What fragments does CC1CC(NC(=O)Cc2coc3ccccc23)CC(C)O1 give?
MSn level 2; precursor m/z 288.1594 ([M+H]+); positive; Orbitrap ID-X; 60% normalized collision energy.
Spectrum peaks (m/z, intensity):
41.0385;20.7
44.0493;16.3
67.0539;10.6
69.0695;85.2
70.0648;14.8
103.0539;8.0
105.0695;12.0
131.0488;100.0
